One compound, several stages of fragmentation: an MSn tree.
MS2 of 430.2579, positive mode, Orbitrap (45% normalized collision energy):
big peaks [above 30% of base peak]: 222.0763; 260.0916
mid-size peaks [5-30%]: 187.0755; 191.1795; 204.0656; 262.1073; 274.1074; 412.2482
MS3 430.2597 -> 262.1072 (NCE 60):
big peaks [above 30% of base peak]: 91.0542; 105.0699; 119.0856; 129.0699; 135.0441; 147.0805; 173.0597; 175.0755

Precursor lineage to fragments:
C25H36NO5+ -(C11H20O)-> C14H16NO4+
What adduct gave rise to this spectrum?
[M+H]+
Identify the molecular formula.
C25H35NO5
Give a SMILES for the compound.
CC1CCC2C(C)(C)C(O)CCC2(C)C12Cc1c(O)cc3c(c1O2)CN(CCO)C3=O
Compound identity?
Stachybotramide
Genus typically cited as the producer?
Stachybotrys
